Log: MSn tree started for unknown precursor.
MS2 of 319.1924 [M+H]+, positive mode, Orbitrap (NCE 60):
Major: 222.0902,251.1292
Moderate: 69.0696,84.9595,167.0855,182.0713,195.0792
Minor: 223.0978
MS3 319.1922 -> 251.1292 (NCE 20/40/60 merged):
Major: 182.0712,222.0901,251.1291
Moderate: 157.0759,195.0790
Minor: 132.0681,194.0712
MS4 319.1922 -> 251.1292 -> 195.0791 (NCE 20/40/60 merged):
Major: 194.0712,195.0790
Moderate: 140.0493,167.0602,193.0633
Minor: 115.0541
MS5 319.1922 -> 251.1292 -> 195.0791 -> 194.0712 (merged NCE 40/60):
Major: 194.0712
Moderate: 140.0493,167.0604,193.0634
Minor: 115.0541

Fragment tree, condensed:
C20H23N4+ -(C5H8)-> C15H15N4+
FORMULA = C20H22N4
SMILES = CCCc1cc(NC2CCCC2)n2c(nc3ccccc32)c1C#N
